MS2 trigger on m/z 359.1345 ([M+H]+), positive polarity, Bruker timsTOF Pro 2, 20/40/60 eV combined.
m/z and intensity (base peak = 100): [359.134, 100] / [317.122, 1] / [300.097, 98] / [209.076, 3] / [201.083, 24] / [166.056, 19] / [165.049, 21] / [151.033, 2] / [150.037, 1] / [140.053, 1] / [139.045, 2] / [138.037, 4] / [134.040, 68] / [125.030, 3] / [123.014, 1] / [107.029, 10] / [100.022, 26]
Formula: C18H19FN4OS
Smiles: s1cc(C)nc1C1(NC(C)=O)CCN(Cc2cc(C#N)ccc2F)C1
